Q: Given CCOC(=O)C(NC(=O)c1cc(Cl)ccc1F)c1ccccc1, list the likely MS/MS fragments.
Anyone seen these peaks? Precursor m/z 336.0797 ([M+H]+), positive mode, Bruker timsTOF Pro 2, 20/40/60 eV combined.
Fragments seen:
s (above 30% of base peak) | 156.986 262.044
m (5-30%) | 79.054 107.050 128.991 163.076
Collision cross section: 173.3
